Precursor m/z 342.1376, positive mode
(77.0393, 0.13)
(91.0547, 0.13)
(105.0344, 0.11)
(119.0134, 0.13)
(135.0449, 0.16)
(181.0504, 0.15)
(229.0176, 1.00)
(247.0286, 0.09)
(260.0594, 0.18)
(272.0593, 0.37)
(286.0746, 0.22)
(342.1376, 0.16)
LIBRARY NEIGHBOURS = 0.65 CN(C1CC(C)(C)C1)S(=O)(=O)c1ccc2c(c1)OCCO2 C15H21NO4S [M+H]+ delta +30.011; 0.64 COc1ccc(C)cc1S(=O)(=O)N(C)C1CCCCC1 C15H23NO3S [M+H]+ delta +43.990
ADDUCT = [M+H]+
FORMULA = C16H23NO5S
FRAGMENTS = 286.0746 C12H16NO5S+, 272.0593 C11H14NO5S+, 260.0594 C10H14NO5S+, 229.0176 C9H9O5S+, 135.0449 C8H7O2+, 119.0134 C7H3O2+, 91.0547 C7H7+, 77.0393 C6H5+
DIAGNOSTIC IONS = 135.0449 = methylenedioxybenzyl or methoxybenzoyl; 105.0344 = benzoyl; 77.0393 = phenyl
SMILES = COC(=O)c1ccc(S(=O)(=O)N(C)C(C)C2(C)CC2)c(OC)c1
INSTRUMENT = Bruker timsTOF Pro 2
COLLISION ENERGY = 20/40/60 eV combined
CCS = 269.3
